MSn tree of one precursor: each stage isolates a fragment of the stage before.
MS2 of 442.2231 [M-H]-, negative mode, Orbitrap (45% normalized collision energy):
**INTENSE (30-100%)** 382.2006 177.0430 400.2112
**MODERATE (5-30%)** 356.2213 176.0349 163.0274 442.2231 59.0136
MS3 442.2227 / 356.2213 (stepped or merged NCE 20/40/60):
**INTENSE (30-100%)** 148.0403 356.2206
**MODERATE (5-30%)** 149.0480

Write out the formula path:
C25H32NO6-, minus C3H2O3 gives C22H30NO3-
FORMULA: C25H33NO6
SMILES: CC(=O)OC1CC2(C)C(CCC(C)C23Cc2c(O)cc4c(c2O3)CNC4=O)C(C)(C)C1O
NAME: Stachyin A
